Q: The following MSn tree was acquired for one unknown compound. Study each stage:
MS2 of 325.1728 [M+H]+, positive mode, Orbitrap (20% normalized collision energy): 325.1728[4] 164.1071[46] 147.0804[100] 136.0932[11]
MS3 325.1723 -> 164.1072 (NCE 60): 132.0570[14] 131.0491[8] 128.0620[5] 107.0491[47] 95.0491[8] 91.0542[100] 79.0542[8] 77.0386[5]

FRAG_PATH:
C17H23F2N2O2+ -(C7H9F2NO)-> C10H14NO+
What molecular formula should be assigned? C17H22F2N2O2
Which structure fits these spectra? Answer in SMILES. O=C(NCC1CCOc2ccccc21)NC1CCC(F)(F)CC1
